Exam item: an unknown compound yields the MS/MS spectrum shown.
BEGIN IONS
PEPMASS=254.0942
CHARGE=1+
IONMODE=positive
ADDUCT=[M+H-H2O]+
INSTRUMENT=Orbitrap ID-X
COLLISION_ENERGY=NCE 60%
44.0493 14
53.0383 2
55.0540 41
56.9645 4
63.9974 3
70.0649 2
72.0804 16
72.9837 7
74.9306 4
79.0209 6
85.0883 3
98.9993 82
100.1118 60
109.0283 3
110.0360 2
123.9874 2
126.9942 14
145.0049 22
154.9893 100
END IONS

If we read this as [M+H-H2O]+, the neutral should be 254.0942 + 17.0033 = 271.0975 Da.
Got 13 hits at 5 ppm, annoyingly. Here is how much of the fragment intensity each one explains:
C13H18ClNO3 -0.1 ppm, 95%
C12H18NO4P +0.5 ppm, 95%
C6H18ClN7OS -2.7 ppm, 85%
The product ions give C13H18ClNO3 and C12H18NO4P the same support; formula: C13H18ClNO3 (-0.1 ppm, RDBE 5).
So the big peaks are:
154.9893 C7H4ClO2+, loss of C6H13N
126.9942 C6H4ClO+, loss of C7H13NO
100.1118 C6H14N+, loss of C7H3ClO2
98.9993 C5H4Cl+, loss of C8H13NO2
85.0883 C5H11N+, loss of C8H6ClO2
72.0804 C4H10N+, loss of C9H7ClO2
55.0540 C4H7+, loss of C9H10ClNO2
44.0493 C2H6N+, loss of C11H11ClO2
Substructures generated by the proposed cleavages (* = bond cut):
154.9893 *C(=O)c1cc(Cl)ccc1O
126.9942 *c1cc(Cl)ccc1O
100.1118 *N(CC)CC(*)(C)C
55.0540 *CC(*)(C)C
Everything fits CCN(CC(C)(C)O)C(=O)c1cc(Cl)ccc1O, a C13H18ClNO3 molecule.
